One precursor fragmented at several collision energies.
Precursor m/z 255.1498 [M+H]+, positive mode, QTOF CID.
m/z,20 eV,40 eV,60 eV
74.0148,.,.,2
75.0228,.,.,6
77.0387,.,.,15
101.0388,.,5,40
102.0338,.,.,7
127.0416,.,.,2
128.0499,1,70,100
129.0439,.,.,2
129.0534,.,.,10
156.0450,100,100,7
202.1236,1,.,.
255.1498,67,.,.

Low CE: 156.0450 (C10H6NO+) most intense. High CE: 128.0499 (C9H6N+) most intense.
1. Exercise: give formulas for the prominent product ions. 156.0450 C10H6NO+, 128.0499 C9H6N+, 77.0387 C6H5+
2. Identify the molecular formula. C16H18N2O
3. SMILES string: c1ccnc2c(C(=O)N3CCC(C)CC3)cccc12
